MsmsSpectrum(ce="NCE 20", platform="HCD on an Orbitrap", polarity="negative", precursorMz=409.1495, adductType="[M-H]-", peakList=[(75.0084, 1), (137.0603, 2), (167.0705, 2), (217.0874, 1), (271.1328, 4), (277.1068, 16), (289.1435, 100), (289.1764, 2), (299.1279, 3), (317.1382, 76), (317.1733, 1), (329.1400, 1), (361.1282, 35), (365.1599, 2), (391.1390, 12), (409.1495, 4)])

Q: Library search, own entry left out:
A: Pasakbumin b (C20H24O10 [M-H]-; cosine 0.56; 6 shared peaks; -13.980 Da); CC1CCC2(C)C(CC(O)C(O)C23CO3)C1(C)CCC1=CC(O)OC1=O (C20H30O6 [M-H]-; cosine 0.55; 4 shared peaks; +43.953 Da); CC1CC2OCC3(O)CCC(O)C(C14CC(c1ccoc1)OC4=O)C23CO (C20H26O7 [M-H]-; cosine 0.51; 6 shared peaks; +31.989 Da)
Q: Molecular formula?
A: C20H26O9
Q: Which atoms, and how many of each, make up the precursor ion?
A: C20H25O9-
Q: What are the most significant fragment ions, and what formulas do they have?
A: 361.1282 C19H21O7-; 317.1382 C18H21O5-; 289.1435 C17H21O4-
Q: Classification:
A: Prenol lipids
Q: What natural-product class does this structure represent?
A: Terpenoids > Triterpenoids
Q: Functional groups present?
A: lactone; ketone; alcohol
Q: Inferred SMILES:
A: CC1=CC(=O)C(O)C2(C)C1CC1OC(=O)C(O)C3(O)C(C)C(O)C4(O)OCC13C42
Q: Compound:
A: 13,21-dihydroeurycomanone
Q: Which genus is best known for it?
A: Eurycoma
